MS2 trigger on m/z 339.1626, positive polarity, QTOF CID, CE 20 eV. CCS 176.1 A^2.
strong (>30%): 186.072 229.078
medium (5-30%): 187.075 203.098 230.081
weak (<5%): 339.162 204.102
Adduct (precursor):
[M+H]+
What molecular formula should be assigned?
C19H19FN4O
Identify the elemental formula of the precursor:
C19H20FN4O+
RDBE:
12
Deduced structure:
O=C(NCCn1cccc1)NC(c1ccc(F)cc1)c1ccccn1
